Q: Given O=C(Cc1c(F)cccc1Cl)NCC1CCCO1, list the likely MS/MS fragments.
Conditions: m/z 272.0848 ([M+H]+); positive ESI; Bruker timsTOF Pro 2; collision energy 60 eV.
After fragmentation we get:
m/z  intensità  assegnazione
83.029  6
107.029  30  C7H4F+
108.037  19  C7H5F+
116.990  9
143.006  100  C7H5ClF+
